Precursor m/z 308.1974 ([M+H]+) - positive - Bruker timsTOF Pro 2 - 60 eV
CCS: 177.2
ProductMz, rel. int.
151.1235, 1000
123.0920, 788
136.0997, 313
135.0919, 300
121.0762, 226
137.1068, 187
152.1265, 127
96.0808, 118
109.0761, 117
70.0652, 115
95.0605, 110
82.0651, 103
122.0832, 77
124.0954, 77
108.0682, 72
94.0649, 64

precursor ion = C16H26N3O3+
diagnostic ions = 70.0652 = pyrrolinium (proline/pyrrolidine immonium)
formula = C16H25N3O3
name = rac-(3R,4R)-1-[2-(3,5-diethyl-1-methyl-1H-pyrazol-4-yl)acetyl]-4-methylpyrrolidine-3-carboxylic acid
smiles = CCc1nn(C)c(CC)c1CC(=O)N1CC(C)C(C(=O)O)C1
